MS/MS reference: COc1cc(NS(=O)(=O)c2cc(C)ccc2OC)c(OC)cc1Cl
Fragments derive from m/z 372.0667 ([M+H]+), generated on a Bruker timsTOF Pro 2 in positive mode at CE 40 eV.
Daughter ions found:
intense, > 30 % | 172.0171 / 187.0414
moderate, 5–30 % | 93.0559 / 123.0681 / 187.0348 / 187.0375
faint, ≤ 5 % | 174.0195 / 188.0300 / 207.0276
CCS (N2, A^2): 177.8
